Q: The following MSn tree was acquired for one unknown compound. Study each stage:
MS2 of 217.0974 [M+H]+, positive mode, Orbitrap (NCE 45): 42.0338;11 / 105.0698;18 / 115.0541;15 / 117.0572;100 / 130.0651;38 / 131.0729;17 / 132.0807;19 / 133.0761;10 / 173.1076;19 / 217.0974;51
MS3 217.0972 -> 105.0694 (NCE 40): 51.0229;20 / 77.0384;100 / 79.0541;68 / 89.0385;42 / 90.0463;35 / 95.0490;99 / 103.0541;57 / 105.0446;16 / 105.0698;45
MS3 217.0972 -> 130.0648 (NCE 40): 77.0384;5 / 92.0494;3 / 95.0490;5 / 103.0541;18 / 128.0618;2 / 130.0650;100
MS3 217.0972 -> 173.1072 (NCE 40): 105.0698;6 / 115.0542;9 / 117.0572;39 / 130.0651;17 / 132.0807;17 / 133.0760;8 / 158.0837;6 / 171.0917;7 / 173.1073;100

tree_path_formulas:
C12H13N2O2+ -(CO2)-> C11H13N2+
Molecular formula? C12H12N2O2. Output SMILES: Cc1cc(C)n(-c2ccc(C(=O)O)cc2)n1.
